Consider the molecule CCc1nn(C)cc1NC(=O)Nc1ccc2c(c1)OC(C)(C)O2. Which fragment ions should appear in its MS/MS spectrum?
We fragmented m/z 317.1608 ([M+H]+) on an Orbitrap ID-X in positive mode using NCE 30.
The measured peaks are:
**S above 30% of base peak** 152.0818 [C7H10N3O+]
**M 5-30%** 166.0863 [C9H12NO2+],108.0443 [C6H6NO+],317.1615 [C16H21N4O3+],126.1026 [C6H12N3+],207.1129,136.0394 [C7H6NO2+],80.0495 [C5H6N+]
**W below 5%** 164.1071
